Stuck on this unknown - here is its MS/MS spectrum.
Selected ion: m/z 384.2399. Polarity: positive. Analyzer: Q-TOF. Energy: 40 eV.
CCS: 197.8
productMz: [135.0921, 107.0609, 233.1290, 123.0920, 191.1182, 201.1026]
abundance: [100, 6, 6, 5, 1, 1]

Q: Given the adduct [M+H]+, what is the neutral mass? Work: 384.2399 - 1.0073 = 383.2326 Da.
formula_candidates=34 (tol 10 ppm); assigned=C21H29N5O2; error=+1.3 ppm; rdbe=10
Diagnostic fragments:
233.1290 C13H17N2O2+, loss of C8H13N3
135.0921 C8H11N2+, loss of C13H19N3O2
123.0920 C7H11N2+, loss of C14H19N3O2
107.0609 C6H7N2+, loss of C15H23N3O2
Proposed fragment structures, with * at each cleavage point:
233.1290 *C(=O)C1C2CCC1(c1ccnn1CCOC)C2
135.0921 *Cc1cnn2c1CCCC2
123.0920 *c1cnn2c1CCCC2
Candidate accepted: c1(CNC(=O)C2C3CCC2(c2ccnn2CCOC)C3)cnn2c1CCCC2, C21H29N5O2.
